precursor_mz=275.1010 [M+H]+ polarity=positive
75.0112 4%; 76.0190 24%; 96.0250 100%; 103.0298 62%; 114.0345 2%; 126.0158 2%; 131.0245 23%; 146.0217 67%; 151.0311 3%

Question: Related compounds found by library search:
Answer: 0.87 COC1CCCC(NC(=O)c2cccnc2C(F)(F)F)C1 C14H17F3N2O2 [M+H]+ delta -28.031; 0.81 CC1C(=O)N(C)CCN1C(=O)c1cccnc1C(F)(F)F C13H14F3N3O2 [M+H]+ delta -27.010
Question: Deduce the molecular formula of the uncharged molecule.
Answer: C12H13F3N2O2
Question: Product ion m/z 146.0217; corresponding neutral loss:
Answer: C6H11NO2
Question: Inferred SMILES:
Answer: CC1COCCN1C(=O)c1cccnc1C(F)(F)F
Question: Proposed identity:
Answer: 3-methyl-4-[2-(trifluoromethyl)pyridine-3-carbonyl]morpholine
Question: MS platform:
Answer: Bruker timsTOF Pro 2
Question: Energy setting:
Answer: 60 eV
Question: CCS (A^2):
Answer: 151.6
